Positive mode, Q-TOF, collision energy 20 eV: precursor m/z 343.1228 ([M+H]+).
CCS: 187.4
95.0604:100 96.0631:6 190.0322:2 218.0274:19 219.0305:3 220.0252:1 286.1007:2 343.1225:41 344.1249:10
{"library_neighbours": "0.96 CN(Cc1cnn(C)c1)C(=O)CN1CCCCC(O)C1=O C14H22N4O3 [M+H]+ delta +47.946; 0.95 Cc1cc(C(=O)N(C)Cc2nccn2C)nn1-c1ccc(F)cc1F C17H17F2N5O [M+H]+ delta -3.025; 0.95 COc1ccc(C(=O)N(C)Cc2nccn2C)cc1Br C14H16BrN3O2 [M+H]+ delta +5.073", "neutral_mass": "342.1150", "candidate_formulas": "C17H18N4O2S (+1.4 ppm), C12H21F6O2P (-8.2 ppm), C12H16F2N8S (-9.2 ppm); 78 CHNOPSFCl formulas within 10 ppm", "formula": "C17H18N4O2S", "fragments": "218.0274 C11H8NO2S+, 95.0604 C5H7N2+", "groups": "amide, methoxy, benzene ring, imidazole, thiazole", "smiles": "COc1ccc(-c2ncc(C(=O)N(C)Cc3nccn3C)s2)cc1"}
